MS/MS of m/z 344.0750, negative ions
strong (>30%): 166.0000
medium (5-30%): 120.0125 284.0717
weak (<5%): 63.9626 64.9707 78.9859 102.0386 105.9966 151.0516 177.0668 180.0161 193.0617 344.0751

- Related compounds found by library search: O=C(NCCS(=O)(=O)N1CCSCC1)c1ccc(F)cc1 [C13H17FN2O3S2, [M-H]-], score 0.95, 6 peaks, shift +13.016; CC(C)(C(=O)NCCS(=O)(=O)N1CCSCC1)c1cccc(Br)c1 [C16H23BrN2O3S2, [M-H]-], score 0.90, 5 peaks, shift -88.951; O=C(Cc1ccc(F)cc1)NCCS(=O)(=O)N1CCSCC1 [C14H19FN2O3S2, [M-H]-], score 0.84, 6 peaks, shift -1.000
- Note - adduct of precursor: [M-H]-
- Which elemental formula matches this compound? C13H19N3O4S2
- Major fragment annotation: 284.0717 C11H14N3O4S-, 177.0668 C9H9N2O2-, 166.0000 C4H8NO2S2-, 120.0125 C3H6NO2S-, 64.9707 HO2S-
- Translate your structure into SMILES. COc1ccc(C(=O)NCCS(=O)(=O)N2CCSCC2)cn1
- Any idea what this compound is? 6-methoxy-N-[2-(thiomorpholine-4-sulfonyl)ethyl]pyridine-3-carboxamide
- MS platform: Bruker timsTOF Pro 2
- CE: stepped 20/40/60 eV
- CCS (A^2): 177.9
